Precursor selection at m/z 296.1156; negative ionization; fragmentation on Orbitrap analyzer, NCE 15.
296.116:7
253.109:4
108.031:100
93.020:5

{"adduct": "[M-H]-", "formula": "C15H15N5O2", "fragments": "108.031 C3H2N5-", "groups": "benzene ring", "smiles": "CC1(C)CC(c2nc(-c3ncn[nH]3)no2)c2ccccc2O1"}
